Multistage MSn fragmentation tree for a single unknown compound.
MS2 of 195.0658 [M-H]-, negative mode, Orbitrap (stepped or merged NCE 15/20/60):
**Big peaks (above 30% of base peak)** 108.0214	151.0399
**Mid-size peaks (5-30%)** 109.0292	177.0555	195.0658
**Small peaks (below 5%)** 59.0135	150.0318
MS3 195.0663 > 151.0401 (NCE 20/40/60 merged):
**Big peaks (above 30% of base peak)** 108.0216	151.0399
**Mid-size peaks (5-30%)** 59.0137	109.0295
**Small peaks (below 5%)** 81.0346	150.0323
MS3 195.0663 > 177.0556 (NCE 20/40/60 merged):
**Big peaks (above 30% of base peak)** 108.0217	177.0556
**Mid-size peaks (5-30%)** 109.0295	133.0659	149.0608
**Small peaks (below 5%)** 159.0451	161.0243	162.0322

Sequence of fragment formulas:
C10H11O4- -(C2H4O)-> C8H7O3-
C10H11O4- -(H2O)-> C10H9O3-
Formula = C10H12O4
Class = Carbonyl compounds
Smiles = CC(O)CC(=O)c1cc(O)ccc1O
